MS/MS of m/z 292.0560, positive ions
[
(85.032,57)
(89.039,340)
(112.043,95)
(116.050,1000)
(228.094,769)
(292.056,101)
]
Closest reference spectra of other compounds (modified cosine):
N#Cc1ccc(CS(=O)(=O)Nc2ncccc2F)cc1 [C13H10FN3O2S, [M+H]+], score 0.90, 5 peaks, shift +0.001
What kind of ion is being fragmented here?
[M+H]+
Candidate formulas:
C7H16Cl2FN5S (-0.1 ppm), C15H14ClNOS (+0.9 ppm), C8H13F3NO5P (+1.3 ppm), C13H10FN3O2S (+3.3 ppm), C13H13N3OS2 (-4.4 ppm); 49 CHNOPSFCl formulas within 10 ppm
Which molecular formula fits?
C13H10FN3O2S
Label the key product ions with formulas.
116.050 C8H6N+, 89.039 C7H5+
How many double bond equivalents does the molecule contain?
10
Translate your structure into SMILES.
N#Cc1ccc(CS(=O)(=O)Nc2ccncc2F)cc1
Instrument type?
Bruker timsTOF Pro 2
CE:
stepped 20/40/60 eV
CCS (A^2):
161.8
